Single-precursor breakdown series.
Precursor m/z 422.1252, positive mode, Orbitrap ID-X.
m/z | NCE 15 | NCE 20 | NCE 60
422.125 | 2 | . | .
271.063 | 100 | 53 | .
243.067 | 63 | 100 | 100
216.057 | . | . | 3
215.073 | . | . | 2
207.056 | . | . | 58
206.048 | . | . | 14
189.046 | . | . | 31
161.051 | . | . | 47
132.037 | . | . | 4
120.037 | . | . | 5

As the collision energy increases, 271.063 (C13H8FN4O2+) gives way to 243.067 (C12H8FN4O+) as the dominant ion.
Adduct	[M+H]+
Fragments	271.063 C13H8FN4O2+, 243.067 C12H8FN4O+
Formula	C21H16FN5O4
Smiles	n12cnn(CC(=O)Nc3ccc4c(c3)OCCO4)c(=O)c1cc(-c1ccc(F)cc1)n2
